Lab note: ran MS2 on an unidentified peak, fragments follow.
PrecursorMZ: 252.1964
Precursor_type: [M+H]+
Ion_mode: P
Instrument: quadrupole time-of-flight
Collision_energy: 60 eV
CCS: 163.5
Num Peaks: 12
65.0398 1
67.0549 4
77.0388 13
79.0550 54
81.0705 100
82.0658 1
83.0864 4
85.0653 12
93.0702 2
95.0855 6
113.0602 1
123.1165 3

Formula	C15H25NO2
Smiles	O=C(NC1CC1C1CCCCC1)C1CCCOC1
